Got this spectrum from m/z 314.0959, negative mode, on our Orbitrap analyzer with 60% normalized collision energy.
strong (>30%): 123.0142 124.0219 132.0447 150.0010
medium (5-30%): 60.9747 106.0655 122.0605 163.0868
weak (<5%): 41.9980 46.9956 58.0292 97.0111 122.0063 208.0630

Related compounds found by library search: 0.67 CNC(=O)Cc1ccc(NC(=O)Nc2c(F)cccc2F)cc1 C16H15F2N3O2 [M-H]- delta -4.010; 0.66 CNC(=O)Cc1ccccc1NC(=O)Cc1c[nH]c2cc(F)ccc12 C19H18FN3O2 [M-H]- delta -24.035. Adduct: [M-H]-. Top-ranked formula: C16H17N3O2S. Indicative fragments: 41.9980 = cyanate. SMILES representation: CNC(=O)Cc1ccc(NC(=O)c2cccnc2SC)cc1.
